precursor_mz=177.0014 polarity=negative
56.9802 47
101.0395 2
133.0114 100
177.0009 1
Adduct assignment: [M-H]-
Neutral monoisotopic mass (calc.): 178.0089
What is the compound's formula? C9H6O2S
What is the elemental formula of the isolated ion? C9H5O2S-
Major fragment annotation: 133.0114 C8H5S-
Any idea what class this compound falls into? 1-benzothiophenes
Key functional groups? carboxylic acid, benzene ring, thiophene
Compound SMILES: O=C(O)c1cc2ccccc2s1
Which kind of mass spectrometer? Orbitrap ID-X, MSn scans merged into one pseudo-MS2
Energy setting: stepped or merged NCE 15/20/40/60
